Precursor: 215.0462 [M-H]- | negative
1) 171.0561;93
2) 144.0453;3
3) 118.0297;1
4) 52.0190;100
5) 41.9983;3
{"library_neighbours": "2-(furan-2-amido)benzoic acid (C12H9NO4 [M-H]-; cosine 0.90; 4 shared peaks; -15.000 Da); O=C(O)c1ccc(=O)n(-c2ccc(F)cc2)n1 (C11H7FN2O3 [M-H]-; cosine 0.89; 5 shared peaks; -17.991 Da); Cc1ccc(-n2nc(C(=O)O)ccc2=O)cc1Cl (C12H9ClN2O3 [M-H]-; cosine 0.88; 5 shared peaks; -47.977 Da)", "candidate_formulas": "C11H8N2O3 (-0.1 ppm), C8H12ClF3O (+2.8 ppm), C7H12F3O2P (+3.6 ppm), C6H9ClN6O (+3.9 ppm), C6H11F3N2OS (-4.4 ppm); 7 CHNOPSFCl formulas within 5 ppm", "formula": "C11H8N2O3", "diagnostic_ions": "41.9983 = cyanate", "smiles": "O=C(O)c1ccc(=O)n(-c2ccccc2)n1", "instrument": "Orbitrap ID-X, MSn scans merged into one pseudo-MS2", "collision_energy": "stepped or merged NCE 15/20/40/60"}
